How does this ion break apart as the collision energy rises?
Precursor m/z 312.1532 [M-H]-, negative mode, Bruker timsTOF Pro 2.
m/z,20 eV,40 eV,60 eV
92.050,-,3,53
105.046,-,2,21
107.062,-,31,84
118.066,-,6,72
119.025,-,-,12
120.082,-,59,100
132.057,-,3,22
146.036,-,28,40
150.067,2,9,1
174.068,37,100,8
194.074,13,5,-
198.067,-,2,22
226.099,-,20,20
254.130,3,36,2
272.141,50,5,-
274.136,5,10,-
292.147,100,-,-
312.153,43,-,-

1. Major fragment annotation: 292.147 C15H19FN3O2-; 274.136 C15H17FN3O-; 272.141 C15H18N3O2-; 254.130 C15H16N3O-; 194.074 C9H9FN3O-; 132.057 C7H6N3-; 119.025 C6H3N2O-; 107.062 C6H7N2-
2. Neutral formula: C15H21F2N3O2
3. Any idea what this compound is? N-[2,2-difluoro-2-(1-hydroxycyclohexyl)ethyl]-1H,4H,5H,6H-cyclopenta[c]pyrazole-3-carboxamide
4. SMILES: O=C(NCC(F)(F)C1(O)CCCCC1)c1n[nH]c2c1CCC2
